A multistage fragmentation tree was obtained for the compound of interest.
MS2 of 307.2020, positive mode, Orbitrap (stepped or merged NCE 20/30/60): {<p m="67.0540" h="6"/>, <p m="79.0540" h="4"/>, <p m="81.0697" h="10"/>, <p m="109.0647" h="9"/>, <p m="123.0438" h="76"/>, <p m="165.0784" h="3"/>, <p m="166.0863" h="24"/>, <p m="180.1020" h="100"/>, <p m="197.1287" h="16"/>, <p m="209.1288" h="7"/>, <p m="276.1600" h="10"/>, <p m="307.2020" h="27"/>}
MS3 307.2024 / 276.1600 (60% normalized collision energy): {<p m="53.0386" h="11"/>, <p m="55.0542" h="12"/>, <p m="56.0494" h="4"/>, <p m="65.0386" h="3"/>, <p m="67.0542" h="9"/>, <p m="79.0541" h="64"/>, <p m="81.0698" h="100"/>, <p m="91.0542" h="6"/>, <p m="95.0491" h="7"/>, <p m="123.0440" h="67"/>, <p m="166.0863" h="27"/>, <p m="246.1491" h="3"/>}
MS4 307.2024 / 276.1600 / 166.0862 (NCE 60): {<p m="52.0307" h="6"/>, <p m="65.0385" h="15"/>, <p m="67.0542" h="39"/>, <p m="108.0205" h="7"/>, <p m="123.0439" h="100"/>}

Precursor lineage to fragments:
C17H27N2O3+, minus CH5N gives C16H22NO3+, minus C7H10O gives C9H12NO2+
In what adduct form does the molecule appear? [M+H]+. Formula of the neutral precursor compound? C17H26N2O3. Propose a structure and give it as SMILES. CCc1ccc(C(=O)N2CCN(C)C3(CCOCC3)CC2)o1.
